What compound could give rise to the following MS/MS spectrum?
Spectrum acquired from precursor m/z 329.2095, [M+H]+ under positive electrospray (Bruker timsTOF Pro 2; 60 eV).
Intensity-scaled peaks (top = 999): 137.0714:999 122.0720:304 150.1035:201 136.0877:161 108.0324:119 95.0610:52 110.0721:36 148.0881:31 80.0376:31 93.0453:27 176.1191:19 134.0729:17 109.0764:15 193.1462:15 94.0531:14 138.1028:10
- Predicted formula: C17H24N6O
- Resolved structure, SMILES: CCCc1cc(C(=O)N2CCCN(c3ccc(C)nn3)CC2)[nH]n1
- Which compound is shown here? 1-(6-methylpyridazin-3-yl)-4-(3-propyl-1H-pyrazole-5-carbonyl)-1,4-diazepane
